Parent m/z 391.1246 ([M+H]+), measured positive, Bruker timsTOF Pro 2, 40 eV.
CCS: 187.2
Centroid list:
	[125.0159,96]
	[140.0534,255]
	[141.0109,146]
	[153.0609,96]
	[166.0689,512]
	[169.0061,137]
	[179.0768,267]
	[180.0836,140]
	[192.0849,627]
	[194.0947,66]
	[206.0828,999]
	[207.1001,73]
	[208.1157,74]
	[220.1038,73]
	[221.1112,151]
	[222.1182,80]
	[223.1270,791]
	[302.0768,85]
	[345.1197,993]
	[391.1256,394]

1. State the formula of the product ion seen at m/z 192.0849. C11H14NS+
2. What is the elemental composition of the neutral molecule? C20H23ClN2O2S
3. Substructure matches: carboxylic acid, tertiary amine, benzene ring, piperidine, thiazole, aryl chloride
4. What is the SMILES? O=C(O)C(c1cccc(Cl)c1)N1CCC(c2nc3c(s2)CCCC3)CC1
